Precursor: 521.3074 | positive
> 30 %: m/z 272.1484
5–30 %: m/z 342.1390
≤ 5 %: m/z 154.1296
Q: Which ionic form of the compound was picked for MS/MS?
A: [2M+Na]+
Q: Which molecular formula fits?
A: C12H19N5O
Q: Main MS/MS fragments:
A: 272.1484 C12H19N5NaO+
Q: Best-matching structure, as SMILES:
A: CC1(C)CC1NC(=O)NCc1nc(C2CC2)n[nH]1
Q: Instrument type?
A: Bruker timsTOF Pro 2
Q: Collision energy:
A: 40 eV
Q: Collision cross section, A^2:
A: 284.9
